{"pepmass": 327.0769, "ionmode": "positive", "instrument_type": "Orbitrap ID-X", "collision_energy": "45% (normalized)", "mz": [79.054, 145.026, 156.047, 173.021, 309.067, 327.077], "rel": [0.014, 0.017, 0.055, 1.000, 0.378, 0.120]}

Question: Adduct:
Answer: [M+H]+
Question: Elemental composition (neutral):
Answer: C15H13F3N2OS
Question: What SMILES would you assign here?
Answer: O=C(Nc1nc2c(s1)CCCC2)c1cccc(C(F)(F)F)c1
